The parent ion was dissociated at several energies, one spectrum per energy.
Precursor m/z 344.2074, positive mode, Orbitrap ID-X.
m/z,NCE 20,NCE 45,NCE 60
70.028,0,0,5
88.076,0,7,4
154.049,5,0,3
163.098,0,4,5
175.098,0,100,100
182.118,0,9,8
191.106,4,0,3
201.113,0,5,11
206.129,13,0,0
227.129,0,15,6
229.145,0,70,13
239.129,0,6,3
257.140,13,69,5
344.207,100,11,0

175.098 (C9H11N4+) becomes the base peak at high energy, while 344.207 (C18H26N5O2+) holds that role at low energy.
Question: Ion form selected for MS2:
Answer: [M+H]+
Question: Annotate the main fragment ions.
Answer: 257.140 C14H17N4O+; 229.145 C13H17N4+; 227.129 C13H15N4+; 201.113 C11H13N4+; 175.098 C9H11N4+
Question: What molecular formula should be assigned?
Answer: C18H25N5O2
Question: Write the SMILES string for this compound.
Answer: CCc1c[nH]c2ncnc(N3CCC(C(=O)N4CCOCC4)CC3)c12
